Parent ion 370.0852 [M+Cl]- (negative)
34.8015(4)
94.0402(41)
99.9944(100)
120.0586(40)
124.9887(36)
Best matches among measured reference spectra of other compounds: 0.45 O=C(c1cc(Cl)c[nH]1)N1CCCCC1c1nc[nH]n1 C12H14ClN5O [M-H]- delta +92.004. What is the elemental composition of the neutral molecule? C15H18ClN5O2. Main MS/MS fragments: 99.9944 C4H3ClN-, 94.0402 C4H4N3-. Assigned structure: COC1CC(CNC(=O)c2cc(Cl)c[nH]2)N(c2ccncn2)C1. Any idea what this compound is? 4-chloro-N-{[(2R,4R)-4-methoxy-1-(pyrimidin-4-yl)pyrrolidin-2-yl]methyl}-1H-pyrrole-2-carboxamide. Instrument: Bruker timsTOF Pro 2. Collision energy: 60 eV. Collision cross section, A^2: 184.8.
